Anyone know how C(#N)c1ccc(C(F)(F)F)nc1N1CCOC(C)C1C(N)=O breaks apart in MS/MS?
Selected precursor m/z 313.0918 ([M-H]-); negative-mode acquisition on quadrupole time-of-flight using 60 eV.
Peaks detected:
peakList = [(117.0084,35),(183.0022,30),(187.0114,100),(201.0167,39),(203.0083,64),(286.0800,43,"C12H11F3N3O2-")]
CCS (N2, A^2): 170.0
